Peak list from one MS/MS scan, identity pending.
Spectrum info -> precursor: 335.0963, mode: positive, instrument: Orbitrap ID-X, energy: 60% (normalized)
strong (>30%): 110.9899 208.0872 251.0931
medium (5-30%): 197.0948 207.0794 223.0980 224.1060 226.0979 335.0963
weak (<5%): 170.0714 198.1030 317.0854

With [M+H]+ as the ion type, we get M = 335.0963 - 1.0073 = 334.0890.
For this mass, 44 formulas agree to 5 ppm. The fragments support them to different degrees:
C18H14N4OS +0.6 ppm, 100%
C10H15F5N4OS +1.0 ppm, 99%
C10H18N6O3S2 +2.5 ppm, 99%
While C18H14N4OS and C10H18N6O3S2 explain an equal share of the peaks, the assignment goes to C18H14N4OS (+0.6 ppm, RDBE 14).
Consistent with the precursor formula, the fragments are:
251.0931 C14H11N4O+, loss of C4H4S
223.0980 C13H11N4+, loss of C5H4OS
208.0872 C13H10N3+, loss of C5H5NOS
110.9899 C5H3OS+, loss of C13H12N4
With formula C18H14N4OS, the structure that explains the spectrum is Cc1c(-c2cccc(NC(=O)c3cccs3)c2)nc2ncccn12.
